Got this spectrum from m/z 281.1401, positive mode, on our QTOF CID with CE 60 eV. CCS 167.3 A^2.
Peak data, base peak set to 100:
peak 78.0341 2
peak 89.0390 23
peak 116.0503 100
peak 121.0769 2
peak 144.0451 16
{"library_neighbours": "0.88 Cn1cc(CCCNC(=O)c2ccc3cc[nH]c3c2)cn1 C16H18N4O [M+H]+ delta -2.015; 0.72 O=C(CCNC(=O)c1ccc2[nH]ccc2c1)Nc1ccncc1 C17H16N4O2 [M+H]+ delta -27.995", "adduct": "[M+H]+", "formula": "C16H16N4O", "fragments": "144.0451 C9H6NO+; 116.0503 C8H6N+", "groups": "amide; benzene ring; pyridine; indole", "smiles": "O=C(NCCNc1ccccn1)c1ccc2cc[nH]c2c1"}
